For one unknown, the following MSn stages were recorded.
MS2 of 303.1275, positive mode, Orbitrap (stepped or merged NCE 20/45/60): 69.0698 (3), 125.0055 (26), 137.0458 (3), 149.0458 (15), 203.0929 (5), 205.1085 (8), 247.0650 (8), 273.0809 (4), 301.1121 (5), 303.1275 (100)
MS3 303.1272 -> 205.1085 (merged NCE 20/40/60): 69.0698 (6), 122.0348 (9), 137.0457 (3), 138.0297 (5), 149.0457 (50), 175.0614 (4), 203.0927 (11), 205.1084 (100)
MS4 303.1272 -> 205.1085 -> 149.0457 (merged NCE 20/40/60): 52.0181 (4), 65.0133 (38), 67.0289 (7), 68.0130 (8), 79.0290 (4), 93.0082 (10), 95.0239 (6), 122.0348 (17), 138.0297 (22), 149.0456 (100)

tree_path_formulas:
C15H19N4OS+ -(C5H6S)-> C10H13N4O+ -(C4H8)-> C6H5N4O+
Q: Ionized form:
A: [M+H]+
Q: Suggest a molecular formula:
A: C15H18N4OS
Q: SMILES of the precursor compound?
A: Cc1ccsc1C(=O)Nc1cnc(N2CCCCC2)nc1
Q: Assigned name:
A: 3-METHYL-N-[2-(PIPERIDIN-1-YL)PYRIMIDIN-5-YL]THIOPHENE-2-CARBOXAMIDE
